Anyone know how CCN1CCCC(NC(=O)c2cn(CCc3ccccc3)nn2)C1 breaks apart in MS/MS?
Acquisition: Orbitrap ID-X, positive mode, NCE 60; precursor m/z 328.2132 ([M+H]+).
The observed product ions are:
44.0493 5 C2H6N+
55.0540 7 C4H7+
56.0492 16 C3H6N+
58.0648 7 C3H8N+
84.0804 76 C5H10N+
91.0538 8 C7H7+
105.0695 29 C8H9+
112.1117 100 C7H14N+
